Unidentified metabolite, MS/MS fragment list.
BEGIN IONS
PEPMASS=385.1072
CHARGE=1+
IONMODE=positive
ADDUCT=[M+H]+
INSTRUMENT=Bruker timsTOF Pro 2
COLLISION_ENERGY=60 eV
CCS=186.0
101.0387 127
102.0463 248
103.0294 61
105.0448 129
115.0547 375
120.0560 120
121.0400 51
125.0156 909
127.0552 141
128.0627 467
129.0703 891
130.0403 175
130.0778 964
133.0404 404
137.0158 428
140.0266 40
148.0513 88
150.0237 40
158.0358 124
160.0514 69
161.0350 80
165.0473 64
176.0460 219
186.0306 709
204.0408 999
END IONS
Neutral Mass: 384.0989
Formula: C19H17ClN4O3
Smiles: Cc1cc(C(=O)NCC2(c3cccc(Cl)c3)CC2)nc2nc(O)[nH]c(=O)c12
